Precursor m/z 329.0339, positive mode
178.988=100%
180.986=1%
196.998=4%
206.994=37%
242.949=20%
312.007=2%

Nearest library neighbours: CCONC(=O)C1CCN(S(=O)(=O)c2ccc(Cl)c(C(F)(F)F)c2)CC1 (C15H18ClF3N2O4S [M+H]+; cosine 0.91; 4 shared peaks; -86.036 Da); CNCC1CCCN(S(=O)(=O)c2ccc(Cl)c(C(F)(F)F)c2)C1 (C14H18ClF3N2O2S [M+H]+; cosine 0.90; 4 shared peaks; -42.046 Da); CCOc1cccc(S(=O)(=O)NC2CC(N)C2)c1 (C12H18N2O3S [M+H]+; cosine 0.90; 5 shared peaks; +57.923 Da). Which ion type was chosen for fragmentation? [M+H]+. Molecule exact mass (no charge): 328.0260. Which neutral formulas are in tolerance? C11H12ClF3N2O2S (+1.9 ppm), C13H6FN6O2P (-2.3 ppm), C11H6F6N2O3 (-5.0 ppm); 108 CHNOPSFCl formulas within 10 ppm. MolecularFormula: C11H12ClF3N2O2S. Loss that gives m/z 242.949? C4H10N2. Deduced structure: NC1CCN(S(=O)(=O)c2ccc(Cl)c(C(F)(F)F)c2)C1. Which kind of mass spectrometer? Bruker timsTOF Pro 2. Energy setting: 40 eV. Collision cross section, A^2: 173.1.
